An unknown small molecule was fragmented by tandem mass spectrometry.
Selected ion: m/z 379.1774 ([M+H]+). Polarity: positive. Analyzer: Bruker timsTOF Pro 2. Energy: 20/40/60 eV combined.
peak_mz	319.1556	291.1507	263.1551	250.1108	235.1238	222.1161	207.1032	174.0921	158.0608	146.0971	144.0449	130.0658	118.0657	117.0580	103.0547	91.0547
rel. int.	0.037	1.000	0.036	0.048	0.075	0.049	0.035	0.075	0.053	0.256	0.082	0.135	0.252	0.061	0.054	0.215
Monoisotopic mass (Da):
378.1692
What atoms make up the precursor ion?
C21H23N4O3+
List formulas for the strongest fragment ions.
146.0971 C10H12N+, 118.0657 C8H8N+, 91.0547 C7H7+
What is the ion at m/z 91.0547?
C7H7+
Loss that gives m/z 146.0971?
C11H11N3O3
MolecularFormula:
C21H22N4O3
DBE:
13
Substructures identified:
ester; amide; methoxy; benzene ring
2D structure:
CCC(C(=O)OC)N(C(=O)c1cn(-c2cccc(C)c2)nn1)c1ccccc1
